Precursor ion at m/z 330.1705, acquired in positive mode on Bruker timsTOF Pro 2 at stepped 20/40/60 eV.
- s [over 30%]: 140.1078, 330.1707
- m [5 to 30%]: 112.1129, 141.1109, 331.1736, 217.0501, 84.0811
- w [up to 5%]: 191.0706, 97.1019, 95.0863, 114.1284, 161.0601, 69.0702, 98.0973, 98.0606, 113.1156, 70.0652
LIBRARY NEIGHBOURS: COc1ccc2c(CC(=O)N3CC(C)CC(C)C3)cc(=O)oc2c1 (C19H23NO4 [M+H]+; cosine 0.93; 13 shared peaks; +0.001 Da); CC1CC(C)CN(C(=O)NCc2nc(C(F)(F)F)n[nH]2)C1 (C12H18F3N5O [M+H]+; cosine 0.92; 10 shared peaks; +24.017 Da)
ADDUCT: [M+H]+
CANDIDATE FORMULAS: C19H23NO4 (+1.6 ppm), C20H24FNS (+5.7 ppm), C10H22F3N7S (+6.9 ppm), C13H28ClNO6 (+8.2 ppm); 36 CHNOPSFCl formulas within 10 ppm
FORMULA: C19H23NO4
FRAGMENTS: 217.0501 C12H9O4+, 191.0706 C11H11O3+, 140.1078 C8H14NO+, 114.1284 C7H16N+, 112.1129 C7H14N+, 97.1019 C7H13+, 95.0863 C7H11+, 84.0811 C5H10N+
DIAGNOSTIC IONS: 84.0811 = tetrahydropyridinium (piperidine type)
GROUPS: amide; methoxy; benzene ring; piperidine
SMILES: C1(CC)CCCCN1C(=O)Cc1cc(=O)oc2cc(OC)ccc12
